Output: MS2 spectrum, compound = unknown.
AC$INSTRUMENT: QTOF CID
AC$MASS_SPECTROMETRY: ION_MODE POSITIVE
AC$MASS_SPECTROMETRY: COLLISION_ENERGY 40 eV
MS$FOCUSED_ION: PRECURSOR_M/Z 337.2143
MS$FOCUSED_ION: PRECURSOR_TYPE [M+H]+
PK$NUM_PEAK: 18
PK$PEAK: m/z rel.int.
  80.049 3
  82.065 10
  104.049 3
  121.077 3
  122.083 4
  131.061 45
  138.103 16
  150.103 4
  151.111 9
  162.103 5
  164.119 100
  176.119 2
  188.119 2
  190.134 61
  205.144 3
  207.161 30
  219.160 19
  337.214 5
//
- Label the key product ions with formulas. 190.134 C11H16N3+; 164.119 C9H14N3+; 131.061 C8H7N2+
- Best-fit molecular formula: C19H24N6
- double_bond_equivalents: 11
- SMILES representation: CCc1nc(C)cc(N2CCN(Cc3nc4ccccc4[nH]3)CC2)n1
- Which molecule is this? 2-{[4-(2-ethyl-6-methylpyrimidin-4-yl)piperazin-1-yl]methyl}-1H-1,3-benzodiazole
